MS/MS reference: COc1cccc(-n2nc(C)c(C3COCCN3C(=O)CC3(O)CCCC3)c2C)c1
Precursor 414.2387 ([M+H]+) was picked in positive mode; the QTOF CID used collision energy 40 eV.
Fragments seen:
86.060	81	C4H8NO+
109.065	13	C7H9O+
152.108	69	C9H14NO+
203.119	27	C12H15N2O+
245.129	100	C14H17N2O2+
288.171	71	C16H22N3O2+
330.182	12	C18H24N3O3+
396.229	10	C23H30N3O3+
Collision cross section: 203.9
